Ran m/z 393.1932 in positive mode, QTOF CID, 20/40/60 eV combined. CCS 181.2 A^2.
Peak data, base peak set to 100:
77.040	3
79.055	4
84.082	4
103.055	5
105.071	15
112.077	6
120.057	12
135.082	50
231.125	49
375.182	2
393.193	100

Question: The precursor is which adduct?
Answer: [M+H]+
Question: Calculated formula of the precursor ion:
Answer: C22H25N4O3+
Question: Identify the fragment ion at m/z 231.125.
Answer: C12H15N4O+
Question: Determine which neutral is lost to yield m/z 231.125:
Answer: C10H10O2
Question: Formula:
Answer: C22H24N4O3
Question: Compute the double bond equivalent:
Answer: 13
Question: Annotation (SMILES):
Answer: COc1cccc(C(C)C(=O)N2CCC(c3nc(-c4ccccn4)no3)CC2)c1
